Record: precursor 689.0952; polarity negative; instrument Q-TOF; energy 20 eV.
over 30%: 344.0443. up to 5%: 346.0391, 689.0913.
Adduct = [2M-H]-
Formula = C16H12ClN3O4
Fragments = 344.0443 C16H11ClN3O4-
